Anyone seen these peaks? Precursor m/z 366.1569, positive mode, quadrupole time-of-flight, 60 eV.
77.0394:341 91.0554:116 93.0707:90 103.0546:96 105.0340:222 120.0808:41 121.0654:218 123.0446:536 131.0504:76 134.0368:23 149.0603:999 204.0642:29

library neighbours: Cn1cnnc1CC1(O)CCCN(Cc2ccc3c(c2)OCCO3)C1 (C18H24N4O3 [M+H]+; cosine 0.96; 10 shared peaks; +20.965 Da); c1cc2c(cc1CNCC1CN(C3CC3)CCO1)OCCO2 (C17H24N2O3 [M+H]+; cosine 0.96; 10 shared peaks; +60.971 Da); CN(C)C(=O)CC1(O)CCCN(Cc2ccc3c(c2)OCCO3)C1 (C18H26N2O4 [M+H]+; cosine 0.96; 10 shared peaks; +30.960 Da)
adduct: [M+H]+
formula: C19H19N5O3
fragments: 149.0603 C9H9O2+, 123.0446 C7H7O2+, 121.0654 C8H9O+, 105.0340 C7H5O+, 77.0394 C6H5+
smiles: O=C(NCc1ccc2c(c1)OCCO2)C(Cc1ccccc1)n1cnnn1
